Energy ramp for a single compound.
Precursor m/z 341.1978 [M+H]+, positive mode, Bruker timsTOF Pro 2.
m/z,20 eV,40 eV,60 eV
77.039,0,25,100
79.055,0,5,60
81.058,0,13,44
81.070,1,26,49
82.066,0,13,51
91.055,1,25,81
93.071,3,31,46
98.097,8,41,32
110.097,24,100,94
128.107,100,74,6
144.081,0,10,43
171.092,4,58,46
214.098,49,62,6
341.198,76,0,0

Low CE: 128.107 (C7H14NO+) most intense. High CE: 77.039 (C6H5+) most intense.
Q: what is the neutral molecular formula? C19H24N4O2
Which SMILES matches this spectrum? O=C(NCCc1ccc(-n2cccn2)cc1)NC1CCOC1C1CC1
